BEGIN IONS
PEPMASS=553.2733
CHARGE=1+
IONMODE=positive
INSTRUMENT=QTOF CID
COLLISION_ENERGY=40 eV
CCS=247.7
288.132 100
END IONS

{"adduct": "[2M+Na]+", "formula": "C13H19N3O3", "precursor_ion": "C26H38N6NaO6+", "rdbe": "6"}
